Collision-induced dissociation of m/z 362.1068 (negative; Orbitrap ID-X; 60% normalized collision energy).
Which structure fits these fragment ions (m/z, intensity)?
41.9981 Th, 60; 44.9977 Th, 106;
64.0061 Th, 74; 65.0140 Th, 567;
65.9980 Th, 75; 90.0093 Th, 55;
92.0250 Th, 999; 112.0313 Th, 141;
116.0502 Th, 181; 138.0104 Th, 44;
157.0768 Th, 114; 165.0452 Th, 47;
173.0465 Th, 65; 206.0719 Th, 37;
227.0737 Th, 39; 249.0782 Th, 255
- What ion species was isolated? [M+HCOO]-
- what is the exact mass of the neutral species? 317.1088
- Formulas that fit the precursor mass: C15H13F2N5O (-0.7 ppm), C9H23N3O5S2 (+2.2 ppm), C18H12FN5 (+2.9 ppm); 25 CHNOPSFCl formulas within 5 ppm
- Identify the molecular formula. C15H13F2N5O
- SMILES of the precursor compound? Cc1nn(-c2ccccc2)cc1C(=O)Nc1cnn(C(F)F)c1
- Exam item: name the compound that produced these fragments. N-[1-(difluoromethyl)-1H-pyrazol-4-yl]-3-methyl-1-phenyl-1H-pyrazole-4-carboxamide
